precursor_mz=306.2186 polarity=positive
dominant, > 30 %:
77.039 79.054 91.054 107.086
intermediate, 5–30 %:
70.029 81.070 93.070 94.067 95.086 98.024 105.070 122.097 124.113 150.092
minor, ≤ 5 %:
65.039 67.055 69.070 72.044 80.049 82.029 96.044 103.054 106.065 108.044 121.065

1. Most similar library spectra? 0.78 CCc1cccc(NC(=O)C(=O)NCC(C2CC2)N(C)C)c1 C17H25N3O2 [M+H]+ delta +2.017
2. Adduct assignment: [M+H]+
3. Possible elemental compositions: C14H28FN3O3 (-0.5 ppm), C17H27N3O2 (+3.3 ppm), C12H28ClN7 (+6.1 ppm), C14H31N3O2S (-7.8 ppm); 10 CHNOPSFCl formulas within 10 ppm
4. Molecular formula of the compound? C17H27N3O2
5. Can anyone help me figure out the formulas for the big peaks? 91.054 C7H7+; 79.054 C6H7+; 77.039 C6H5+
6. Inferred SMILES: O=C(CCNC(=O)N1CC2CC=CCC2C1)NC1CCCC1
7. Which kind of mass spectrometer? Bruker timsTOF Pro 2
8. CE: 60 eV
9. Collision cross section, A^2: 183.1
